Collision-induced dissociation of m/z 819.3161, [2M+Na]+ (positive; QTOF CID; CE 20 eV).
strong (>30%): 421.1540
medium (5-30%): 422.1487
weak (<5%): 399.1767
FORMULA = C25H22N2O3
PRECURSOR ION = C50H44N4NaO6+
